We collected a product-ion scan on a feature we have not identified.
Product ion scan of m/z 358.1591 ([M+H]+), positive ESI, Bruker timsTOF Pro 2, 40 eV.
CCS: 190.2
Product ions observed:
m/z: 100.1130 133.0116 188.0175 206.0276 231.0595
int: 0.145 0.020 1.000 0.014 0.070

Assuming [M+H]+, what neutral mass results? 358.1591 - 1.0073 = 357.1518 Da.
67 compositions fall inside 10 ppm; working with C19H23N3O2S (+2.0 ppm; RDBE 10).
Explained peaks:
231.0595 C12H11N2OS+, loss of C7H13NO
188.0175 C10H6NOS+, loss of C9H18N2O
100.1130 C6H14N+, loss of C13H10N2O2S
Conclusion: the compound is CC(NC(=O)c1ncsc1-c1ccccc1)C(=O)N1CCCCC1C, formula C19H23N3O2S.
